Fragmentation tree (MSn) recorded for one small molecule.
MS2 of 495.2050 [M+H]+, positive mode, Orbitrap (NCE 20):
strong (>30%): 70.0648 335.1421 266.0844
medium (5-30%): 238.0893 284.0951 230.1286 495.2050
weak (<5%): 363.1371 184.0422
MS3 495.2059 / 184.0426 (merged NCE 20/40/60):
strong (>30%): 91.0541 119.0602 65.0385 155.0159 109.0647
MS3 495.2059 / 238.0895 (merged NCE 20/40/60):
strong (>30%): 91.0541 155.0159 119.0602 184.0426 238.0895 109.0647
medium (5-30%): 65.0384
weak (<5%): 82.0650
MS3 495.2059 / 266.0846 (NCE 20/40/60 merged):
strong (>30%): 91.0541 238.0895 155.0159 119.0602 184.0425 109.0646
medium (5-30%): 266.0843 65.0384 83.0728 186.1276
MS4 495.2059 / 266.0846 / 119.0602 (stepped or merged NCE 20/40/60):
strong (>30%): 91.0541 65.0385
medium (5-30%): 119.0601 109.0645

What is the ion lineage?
C26H31N4O4S+, minus C18H21N3O2 gives C8H10NO2S+
C26H31N4O4S+, minus C14H15N3O2 gives C12H16NO2S+
C26H31N4O4S+, minus C13H15N3O gives C13H16NO3S+
FORMULA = C26H30N4O4S
SMILES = c1cc(C)ccc1S(=O)(=O)N1CCCC(C(=O)N2CCCC2c2nc(-c3ccccc3C)no2)C1
NAME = 1-(4-METHYLBENZENESULFONYL)-3-{2-[3-(2-METHYLPHENYL)-1,2,4-OXADIAZOL-5-YL]PYRROLIDINE-1-CARBONYL}PIPERIDINE
